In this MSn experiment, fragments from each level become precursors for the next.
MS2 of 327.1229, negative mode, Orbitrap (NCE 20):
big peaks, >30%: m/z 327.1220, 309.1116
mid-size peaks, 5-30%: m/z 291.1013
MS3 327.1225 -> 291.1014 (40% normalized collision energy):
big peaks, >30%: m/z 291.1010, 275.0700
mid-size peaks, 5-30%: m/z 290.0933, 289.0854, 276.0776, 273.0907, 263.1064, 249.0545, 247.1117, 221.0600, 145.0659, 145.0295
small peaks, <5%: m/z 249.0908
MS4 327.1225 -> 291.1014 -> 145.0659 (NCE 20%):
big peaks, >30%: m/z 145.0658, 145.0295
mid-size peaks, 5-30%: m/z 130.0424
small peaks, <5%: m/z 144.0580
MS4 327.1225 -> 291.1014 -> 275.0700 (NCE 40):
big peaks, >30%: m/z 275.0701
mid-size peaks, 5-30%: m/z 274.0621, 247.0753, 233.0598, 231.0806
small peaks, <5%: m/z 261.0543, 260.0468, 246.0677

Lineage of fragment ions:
C19H19O5- -(H4O2)-> C19H15O3- -(C9H6O2)-> C10H9O-
C19H19O5- -(H4O2)-> C19H15O3- -(CH4)-> C18H11O3-
Which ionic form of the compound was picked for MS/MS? [M-H]-
What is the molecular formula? C19H20O5
Identified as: Panglimycin C
Report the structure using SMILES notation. CC1CC(=O)C2=C(CCC3(O)C2C(=O)c2cccc(O)c2C3O)C1
